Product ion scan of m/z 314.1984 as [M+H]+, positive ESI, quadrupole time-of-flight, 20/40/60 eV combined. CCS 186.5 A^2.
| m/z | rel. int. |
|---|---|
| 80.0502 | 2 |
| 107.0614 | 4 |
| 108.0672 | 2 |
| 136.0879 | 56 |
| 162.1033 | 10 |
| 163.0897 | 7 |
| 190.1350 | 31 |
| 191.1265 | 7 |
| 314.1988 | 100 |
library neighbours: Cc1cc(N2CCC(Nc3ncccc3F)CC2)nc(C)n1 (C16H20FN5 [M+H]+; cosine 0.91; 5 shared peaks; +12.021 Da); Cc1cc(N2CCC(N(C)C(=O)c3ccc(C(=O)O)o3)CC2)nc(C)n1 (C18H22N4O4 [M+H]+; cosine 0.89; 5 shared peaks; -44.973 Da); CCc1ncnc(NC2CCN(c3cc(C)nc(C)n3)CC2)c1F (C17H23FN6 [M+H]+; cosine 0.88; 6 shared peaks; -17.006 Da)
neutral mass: 313.1903
formula: C17H23N5O
fragments: 190.1350 C11H16N3+; 162.1033 C9H12N3+; 136.0879 C7H10N3+
name: (2-{[1-(6-ethylpyrimidin-4-yl)piperidin-4-yl]amino}pyridin-4-yl)methanol
smiles: CCc1cc(N2CCC(Nc3cc(CO)ccn3)CC2)ncn1
